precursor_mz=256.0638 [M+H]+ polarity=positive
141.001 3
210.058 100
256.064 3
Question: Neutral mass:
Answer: 255.0565
Question: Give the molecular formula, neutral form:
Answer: C11H13NO4S
Question: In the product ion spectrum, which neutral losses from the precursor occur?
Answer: CH2O2 (formic acid (or H2O + CO)) to 210.058
Question: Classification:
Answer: Organic acids and derivatives / Carboxylic acids and derivatives
Question: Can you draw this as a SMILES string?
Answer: C1(C(=O)O)CCCN1S(=O)(=O)c1ccccc1
Question: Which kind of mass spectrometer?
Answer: Orbitrap ID-X
Question: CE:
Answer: NCE 15
